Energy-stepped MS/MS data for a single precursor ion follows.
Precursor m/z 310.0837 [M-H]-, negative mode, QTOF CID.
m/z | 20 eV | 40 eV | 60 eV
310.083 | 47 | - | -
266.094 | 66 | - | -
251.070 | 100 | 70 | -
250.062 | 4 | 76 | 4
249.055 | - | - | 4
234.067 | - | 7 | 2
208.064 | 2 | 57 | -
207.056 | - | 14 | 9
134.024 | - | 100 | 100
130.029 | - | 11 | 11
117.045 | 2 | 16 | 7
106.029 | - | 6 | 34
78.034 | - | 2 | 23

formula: C16H13N3O4
smiles: COc1ccc(NC(=O)c2cn3ccccc3n2)c(C(=O)O)c1
name: 2-{imidazo[1,2-a]pyridine-2-amido}-5-methoxybenzoic acid
